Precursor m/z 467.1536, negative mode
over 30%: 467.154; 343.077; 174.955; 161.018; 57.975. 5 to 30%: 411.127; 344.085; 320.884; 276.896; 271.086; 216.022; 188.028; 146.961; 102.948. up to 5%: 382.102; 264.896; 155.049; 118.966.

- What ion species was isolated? [M-H]-
- Which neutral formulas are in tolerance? C16H32ClF3N4O2S2 (+0.3 ppm), C21H35Cl2O5P (+2.1 ppm), C27H24N4O2S (-2.4 ppm); 159 CHNOPSFCl formulas within 5 ppm
- Predicted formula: C27H24N4O2S
- Likely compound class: Naphthalenecarboxylic acids and derivatives
- Annotation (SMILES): O=C(Nc1ccccc1-c1cn2c(CN3CCC(O)C3)csc2n1)c1ccc2ccccc2c1
- Instrument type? Orbitrap ID-X
- Energy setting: merged NCE 20/30/60
